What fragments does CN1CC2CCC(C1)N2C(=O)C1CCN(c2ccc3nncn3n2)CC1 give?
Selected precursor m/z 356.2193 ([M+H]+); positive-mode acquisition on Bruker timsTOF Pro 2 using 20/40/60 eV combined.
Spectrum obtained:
tall (over 30%):
148.061 [C6H6N5+]; 356.219 [C18H26N7O+]
medium (5 to 30%):
127.123 [C7H15N2+]; 136.062 [C5H6N5+]; 138.092 [C8H12NO+]; 202.109 [C10H12N5+]; 230.105 [C11H12N5O+]; 256.158
CCS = 199.1
